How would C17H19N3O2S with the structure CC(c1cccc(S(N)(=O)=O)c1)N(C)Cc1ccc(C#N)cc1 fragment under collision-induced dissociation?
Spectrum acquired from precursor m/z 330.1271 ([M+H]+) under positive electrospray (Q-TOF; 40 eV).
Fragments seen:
strong (>30%): 103.0548 [C8H7+] 104.0622 [C8H8+] 105.0700 [C8H9+] 116.0500 [C8H6N+] 120.0812 [C8H10N+] 184.0434 [C8H10NO2S+]
medium (5-30%): 77.0385 [C6H5+] 79.9800 [H2NO2S+] 106.0655 111.0267 121.0655 147.0922 [C9H11N2+] 149.0299 [C8H7NS+] 167.0166 [C8H7O2S+] 186.0404
weak (<5%): 78.0466 [C6H6+] 79.0538 [C6H7+] 89.0386 [C7H5+] 91.0545 [C7H7+] 93.0702 [C7H9+]
CCS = 183.7
